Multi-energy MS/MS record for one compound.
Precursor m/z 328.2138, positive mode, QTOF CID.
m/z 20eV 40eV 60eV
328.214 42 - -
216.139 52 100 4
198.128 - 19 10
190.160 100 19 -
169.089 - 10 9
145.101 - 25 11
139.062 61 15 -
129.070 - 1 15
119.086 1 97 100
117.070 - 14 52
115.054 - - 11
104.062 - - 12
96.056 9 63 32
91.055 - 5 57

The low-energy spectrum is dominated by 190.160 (C13H20N+), the high-energy spectrum by 119.086 (C9H11+).
adduct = [M+H]+
fragments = 216.139 C14H18NO+; 198.128 C14H16N+; 190.160 C13H20N+; 145.101 C11H13+; 139.062 C5H7N4O+; 129.070 C10H9+; 119.086 C9H11+; 117.070 C9H9+
formula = C18H25N5O
smiles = c1cc(CC)ccc1C1CCCN(C(=O)NCc2ncn(C)n2)C1
